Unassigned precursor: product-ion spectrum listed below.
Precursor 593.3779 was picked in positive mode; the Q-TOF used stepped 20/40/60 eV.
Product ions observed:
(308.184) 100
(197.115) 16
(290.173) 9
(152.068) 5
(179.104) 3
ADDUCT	[2M+Na]+
FORMULA	C15H27NO4
SMILES	CCCC(O)(CCC)CC(=O)N1CCCCC1C(=O)O
